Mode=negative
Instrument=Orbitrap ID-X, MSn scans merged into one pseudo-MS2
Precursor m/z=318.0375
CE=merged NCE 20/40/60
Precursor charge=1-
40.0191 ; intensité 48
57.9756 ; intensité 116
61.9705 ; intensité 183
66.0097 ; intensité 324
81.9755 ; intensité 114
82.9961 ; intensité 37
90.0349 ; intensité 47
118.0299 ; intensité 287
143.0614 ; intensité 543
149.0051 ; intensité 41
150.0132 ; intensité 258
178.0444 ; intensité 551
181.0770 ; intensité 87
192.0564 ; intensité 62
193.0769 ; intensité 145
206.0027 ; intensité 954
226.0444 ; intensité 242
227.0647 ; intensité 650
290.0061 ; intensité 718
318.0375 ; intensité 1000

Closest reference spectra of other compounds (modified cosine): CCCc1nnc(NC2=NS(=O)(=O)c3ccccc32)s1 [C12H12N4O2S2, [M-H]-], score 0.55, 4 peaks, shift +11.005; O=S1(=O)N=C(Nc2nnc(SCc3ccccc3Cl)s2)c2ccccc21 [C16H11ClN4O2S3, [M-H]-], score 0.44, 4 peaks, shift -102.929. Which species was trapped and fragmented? [M-H]-. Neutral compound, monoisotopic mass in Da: 319.0449. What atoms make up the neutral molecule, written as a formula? C14H13N3O2S2. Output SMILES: O=S1(=O)N=C(Nc2nc3c(s2)CCCC3)c2ccccc21.
